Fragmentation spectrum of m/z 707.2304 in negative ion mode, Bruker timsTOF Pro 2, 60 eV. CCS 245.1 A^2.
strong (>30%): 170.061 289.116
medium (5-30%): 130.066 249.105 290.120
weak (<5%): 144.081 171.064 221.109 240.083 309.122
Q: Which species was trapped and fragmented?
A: [2M-H]-
Q: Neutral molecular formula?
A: C17H17F3N2O3
Q: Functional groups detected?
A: carboxylic acid, amide, benzene ring, indole, pyrrolidine, trifluoromethyl
Q: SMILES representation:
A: Cc1cc2ccccc2n1CC(=O)N1CCC(C(=O)O)(C(F)(F)F)C1
